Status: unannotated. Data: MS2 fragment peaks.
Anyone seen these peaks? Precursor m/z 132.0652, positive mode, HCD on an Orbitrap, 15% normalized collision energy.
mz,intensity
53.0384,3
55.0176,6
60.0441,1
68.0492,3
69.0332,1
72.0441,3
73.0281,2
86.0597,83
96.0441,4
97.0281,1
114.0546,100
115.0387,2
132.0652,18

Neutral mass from [M+H]+: 132.0652 - 1.0073 = 131.0579 Da.
One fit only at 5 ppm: C5H9NO3 (error -2.4 ppm, ring plus double bond equivalents 2).
Subformula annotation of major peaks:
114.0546 C5H8NO2+, loss of water (H2O)
96.0441 C5H6NO+, loss of two waters (H4O2)
86.0597 C4H8NO+, loss of formic acid (or H2O + CO) (CH2O2)
68.0492 C4H6N+, loss of CH4O3
55.0176 C3H3O+, loss of C2H7NO2
Q: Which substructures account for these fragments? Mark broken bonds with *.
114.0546 *C(=O)CCC(=O)CN
86.0597 *CCC(=O)CN
Final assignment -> 5-Aminolevulinic acid, C5H9NO3, NCC(=O)CCC(=O)O
Biosynthetic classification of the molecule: Amino acids and Peptides > Small peptides
Organisms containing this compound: Phaseolus vulgaris, Homo sapiens, Escherichia coli
